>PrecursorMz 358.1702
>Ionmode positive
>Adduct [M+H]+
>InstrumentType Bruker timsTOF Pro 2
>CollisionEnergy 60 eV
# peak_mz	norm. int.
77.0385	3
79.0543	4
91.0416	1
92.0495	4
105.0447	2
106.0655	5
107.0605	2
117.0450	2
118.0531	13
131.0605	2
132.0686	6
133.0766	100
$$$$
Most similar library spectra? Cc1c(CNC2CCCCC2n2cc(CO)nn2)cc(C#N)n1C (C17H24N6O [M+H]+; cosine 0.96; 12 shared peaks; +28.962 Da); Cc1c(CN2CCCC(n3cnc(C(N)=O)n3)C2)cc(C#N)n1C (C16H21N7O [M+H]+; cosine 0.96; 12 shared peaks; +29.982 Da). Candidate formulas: C18H29ClNO2P (+1.3 ppm), C13H27NO10 (-1.6 ppm), C18H23N5OS (+1.7 ppm), C17H22F3N3O2 (-9.8 ppm); 53 CHNOPSFCl formulas within 10 ppm. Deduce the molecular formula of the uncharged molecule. C18H23N5OS. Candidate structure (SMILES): CC(=O)NC1(c2nc(C)cs2)CCN(Cc2cc(C#N)n(C)c2C)C1. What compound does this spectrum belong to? N-{1-[(5-cyano-1,2-dimethyl-1H-pyrrol-3-yl)methyl]-3-(4-methyl-1,3-thiazol-2-yl)pyrrolidin-3-yl}acetamide.
